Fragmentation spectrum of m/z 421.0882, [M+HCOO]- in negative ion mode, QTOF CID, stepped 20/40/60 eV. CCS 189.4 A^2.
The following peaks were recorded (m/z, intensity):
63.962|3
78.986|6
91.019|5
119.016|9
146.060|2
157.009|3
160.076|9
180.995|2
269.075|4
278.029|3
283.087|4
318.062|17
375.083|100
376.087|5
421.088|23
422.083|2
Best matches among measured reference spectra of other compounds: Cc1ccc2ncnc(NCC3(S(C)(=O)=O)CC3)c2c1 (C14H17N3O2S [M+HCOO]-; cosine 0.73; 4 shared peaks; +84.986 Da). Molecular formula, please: C15H18F2N2O5S. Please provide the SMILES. CNC(=O)CC1CS(=O)(=O)CCN1Cc1cccc2c1OC(F)(F)O2.
